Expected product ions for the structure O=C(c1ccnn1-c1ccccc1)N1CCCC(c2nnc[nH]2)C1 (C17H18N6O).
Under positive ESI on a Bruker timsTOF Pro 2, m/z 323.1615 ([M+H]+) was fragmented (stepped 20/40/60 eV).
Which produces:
LOW | 77.0386 [C6H5+], 102.0342, 115.0547, 128.0498 [C9H6N+], 130.0301, 143.0599 [C9H7N2+], 145.0762 [C9H9N2+], 153.0455 [C10H5N2+]
MID | 89.0386, 116.0500, 136.0872 [C7H10N3+], 142.0530 [C9H6N2+], 144.0447, 145.0410 [C8H5N2O+], 179.0930 [C8H11N4O+]
HIGH | 171.0558 [C10H7N2O+], 323.1621 [C17H19N6O+]
Ion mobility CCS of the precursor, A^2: 171.9
